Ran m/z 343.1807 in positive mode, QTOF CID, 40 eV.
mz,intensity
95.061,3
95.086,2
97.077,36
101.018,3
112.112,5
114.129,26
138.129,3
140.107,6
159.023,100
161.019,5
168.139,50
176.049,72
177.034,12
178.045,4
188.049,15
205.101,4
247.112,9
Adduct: [M+H]+
Neutral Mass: 342.1726
Formula: C15H26N4O3S
Groups: amide; sulfonamide; imidazole; long alkyl chain
Smiles: C1CCCCCCN1C(=O)CCNS(=O)(=O)c1cn(C)c(C)n1
